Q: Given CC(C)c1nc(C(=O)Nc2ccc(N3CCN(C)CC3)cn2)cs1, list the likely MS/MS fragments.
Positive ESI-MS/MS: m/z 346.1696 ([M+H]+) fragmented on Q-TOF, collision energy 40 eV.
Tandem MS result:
tall [> 30 %]: 154.0324 [C7H8NOS+]. medium [5–30 %]: 119.0613 [C7H7N2+] / 128.0531 [C6H10NS+] / 133.0771 [C8H9N2+] / 148.0868 [C8H10N3+] / 176.1185 [C10H14N3+] / 271.0993 / 289.1119 [C14H17N4OS+] / 328.1585 [C17H22N5S+]. short [≤ 5 %]: 70.0649 [C4H8N+] / 126.0369 [C6H8NS+] / 156.0282 / 177.1128 [C9H13N4+] / 192.1358 / 346.1689 [C17H24N5OS+].
